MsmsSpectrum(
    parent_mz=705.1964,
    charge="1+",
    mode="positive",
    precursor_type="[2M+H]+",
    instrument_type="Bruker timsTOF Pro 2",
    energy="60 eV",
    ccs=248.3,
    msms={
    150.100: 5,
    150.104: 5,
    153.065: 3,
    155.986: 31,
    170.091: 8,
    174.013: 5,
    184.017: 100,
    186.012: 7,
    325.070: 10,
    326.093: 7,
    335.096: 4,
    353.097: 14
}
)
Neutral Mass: 352.0938
Formula: C15H17ClN4O4
Fragments: 325.070 C13H14ClN4O4+, 155.986 C6H3ClNO2+
Smiles: CCOc1ncc(C(=O)NC2COCC2Oc2cn[nH]c2)cc1Cl
